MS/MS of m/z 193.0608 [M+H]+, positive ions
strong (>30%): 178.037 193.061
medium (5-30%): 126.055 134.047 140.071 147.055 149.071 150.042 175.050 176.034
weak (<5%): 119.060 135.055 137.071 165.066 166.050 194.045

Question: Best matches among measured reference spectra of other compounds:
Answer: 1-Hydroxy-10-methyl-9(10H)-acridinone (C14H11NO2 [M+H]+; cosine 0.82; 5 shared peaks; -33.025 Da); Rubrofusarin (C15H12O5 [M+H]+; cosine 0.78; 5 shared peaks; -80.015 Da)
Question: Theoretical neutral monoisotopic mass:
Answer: 192.0535
Question: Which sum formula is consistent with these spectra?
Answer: C9H8N2O3
Question: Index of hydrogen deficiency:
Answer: 7
Question: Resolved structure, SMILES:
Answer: COc1cccc2c(C(=O)O)cnn12
Question: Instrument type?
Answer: Orbitrap ID-X
Question: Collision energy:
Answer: NCE 30%
